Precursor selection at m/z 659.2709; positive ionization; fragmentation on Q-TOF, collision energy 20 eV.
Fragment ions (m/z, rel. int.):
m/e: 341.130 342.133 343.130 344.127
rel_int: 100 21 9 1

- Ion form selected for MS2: [2M+Na]+
- Best-fit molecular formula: C17H22N2O2S
- Can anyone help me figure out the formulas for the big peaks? 341.130 C17H22N2NaO2S+
